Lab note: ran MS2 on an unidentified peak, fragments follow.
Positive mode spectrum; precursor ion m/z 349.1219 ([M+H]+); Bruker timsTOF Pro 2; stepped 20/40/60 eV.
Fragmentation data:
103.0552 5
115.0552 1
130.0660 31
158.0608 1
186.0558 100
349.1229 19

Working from [M+H]+: M = 349.1219 - 1.0073 = 348.1146 Da.
Accurate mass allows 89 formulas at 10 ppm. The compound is C17H20N2O4S (+0.7 ppm, 9 rings plus double bonds).
Explaining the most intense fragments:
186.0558 C11H8NO2+, loss of C6H13NO2S
130.0660 C9H8N+, loss of C8H13NO4S
Fragmentation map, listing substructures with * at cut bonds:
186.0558 *C(=O)c1c(O)nc2ccccc2c1C
Pretty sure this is 4-(2-hydroxy-4-methylquinoline-3-carbonyl)-7-methyl-1lambda6,4-thiazepane-1,1-dione, C17H20N2O4S, SMILES Cc1c(C(=O)N2CCC(C)S(=O)(=O)CC2)c(O)nc2ccccc12.
